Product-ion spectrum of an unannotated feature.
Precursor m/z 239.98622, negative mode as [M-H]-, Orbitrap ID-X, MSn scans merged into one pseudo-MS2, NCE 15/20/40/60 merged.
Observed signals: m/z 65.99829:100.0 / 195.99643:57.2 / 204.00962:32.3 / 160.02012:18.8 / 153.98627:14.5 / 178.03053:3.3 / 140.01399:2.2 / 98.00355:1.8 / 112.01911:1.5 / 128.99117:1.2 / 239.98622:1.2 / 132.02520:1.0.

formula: C10H5ClFNO3
groups: carboxylic acid; benzene ring; aryl fluoride; aryl chloride
smiles: O=C(O)c1cnoc1-c1ccc(F)cc1Cl
